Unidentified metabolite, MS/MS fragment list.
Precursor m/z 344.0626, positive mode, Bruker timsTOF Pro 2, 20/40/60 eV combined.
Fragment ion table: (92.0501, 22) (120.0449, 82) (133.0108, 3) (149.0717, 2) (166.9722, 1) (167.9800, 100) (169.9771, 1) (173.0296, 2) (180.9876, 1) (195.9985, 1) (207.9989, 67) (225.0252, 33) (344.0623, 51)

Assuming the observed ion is [M+H]+, M is 344.0626 - 1.0073 = 343.0553 Da.
Got 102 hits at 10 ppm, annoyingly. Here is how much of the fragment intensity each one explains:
C12H11F2N5O3S +0.7 ppm, 100%
C17H14ClN3OS +2.1 ppm, 100%
C15H13N5OS2 -2.4 ppm, 100%
C11H10FN5O7 -3.2 ppm, 100%
The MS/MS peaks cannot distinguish C17H14ClN3OS from C15H13N5OS2. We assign C17H14ClN3OS (+2.1 ppm error, RDBE 12).
Explained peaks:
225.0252 C10H10ClN2S+, loss of C7H5NO
207.9989 C10H7ClNS+, loss of C7H8N2O
120.0449 C7H6NO+, loss of C10H9ClN2S
92.0501 C6H6N+, loss of C11H9ClN2OS
Here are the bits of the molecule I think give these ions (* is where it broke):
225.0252 *NCc1nc(-c2ccc(Cl)cc2)cs1
207.9989 *Cc1nc(-c2ccc(Cl)cc2)cs1
120.0449 *C(=O)Cc1cccnc1
92.0501 *Cc1cccnc1
This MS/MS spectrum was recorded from O=C(Cc1cccnc1)NCc1nc(-c2ccc(Cl)cc2)cs1, which has the formula C17H14ClN3OS.
